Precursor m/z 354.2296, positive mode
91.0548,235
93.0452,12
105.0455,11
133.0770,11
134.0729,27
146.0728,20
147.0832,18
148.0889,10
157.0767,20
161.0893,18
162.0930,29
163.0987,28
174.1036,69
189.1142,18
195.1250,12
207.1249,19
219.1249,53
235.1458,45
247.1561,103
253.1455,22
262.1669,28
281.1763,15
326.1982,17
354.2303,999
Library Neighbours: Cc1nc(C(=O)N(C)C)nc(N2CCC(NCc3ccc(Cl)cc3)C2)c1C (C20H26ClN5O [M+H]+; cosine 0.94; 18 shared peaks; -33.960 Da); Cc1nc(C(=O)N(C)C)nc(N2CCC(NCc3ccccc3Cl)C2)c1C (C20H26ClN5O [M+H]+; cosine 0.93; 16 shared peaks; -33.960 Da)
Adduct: [M+H]+
Formula: C20H27N5O
Diagnostic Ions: 91.0548 = benzyl/tropylium
Name: 4-[(3R)-3-(benzylamino)pyrrolidin-1-yl]-N,N,5,6-tetramethylpyrimidine-2-carboxamide
Smiles: Cc1nc(C(=O)N(C)C)nc(N2CCC(NCc3ccccc3)C2)c1C
Instrument: Bruker timsTOF Pro 2
Collision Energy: stepped 20/40/60 eV
Ccs: 186.4
